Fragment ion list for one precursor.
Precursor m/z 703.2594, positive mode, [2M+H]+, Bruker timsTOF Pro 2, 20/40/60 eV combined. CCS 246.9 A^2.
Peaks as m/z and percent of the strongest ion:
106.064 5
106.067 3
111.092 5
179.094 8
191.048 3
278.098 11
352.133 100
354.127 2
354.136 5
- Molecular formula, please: C16H21N3O4S
- Assigned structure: CCn1cc(S(=O)(=O)Nc2ccc(CC(C)C(=O)O)cc2)nc1C
